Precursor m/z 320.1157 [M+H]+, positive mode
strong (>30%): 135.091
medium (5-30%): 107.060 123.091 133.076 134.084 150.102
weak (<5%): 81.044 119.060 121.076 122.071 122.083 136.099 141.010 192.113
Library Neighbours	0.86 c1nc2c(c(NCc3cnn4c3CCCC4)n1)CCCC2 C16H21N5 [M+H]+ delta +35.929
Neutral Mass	319.1088
Formula	C16H18ClN3O2
Smiles	O=C(COc1ccc(Cl)cc1)NCc1cnn2c1CCCC2
Instrument	Orbitrap ID-X
Collision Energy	NCE 60
